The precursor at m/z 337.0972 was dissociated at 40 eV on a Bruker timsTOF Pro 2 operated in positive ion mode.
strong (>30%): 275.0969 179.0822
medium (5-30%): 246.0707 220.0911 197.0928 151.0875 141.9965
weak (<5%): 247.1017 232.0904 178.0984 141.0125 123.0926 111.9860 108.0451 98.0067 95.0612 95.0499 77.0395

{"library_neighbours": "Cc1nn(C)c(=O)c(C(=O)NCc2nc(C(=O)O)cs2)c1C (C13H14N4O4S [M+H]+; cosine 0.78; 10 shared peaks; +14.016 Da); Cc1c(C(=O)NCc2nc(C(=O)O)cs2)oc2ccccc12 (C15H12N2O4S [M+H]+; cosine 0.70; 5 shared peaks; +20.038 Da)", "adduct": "[M+H]+", "formula": "C14H16N4O4S", "fragments": "275.0969 C13H15N4OS+; 179.0822 C9H11N2O2+; 141.9965 C5H4NO2S+", "smiles": "CCc1n[nH]c(=O)c(C(=O)NCc2nc(C(=O)O)cs2)c1CC"}
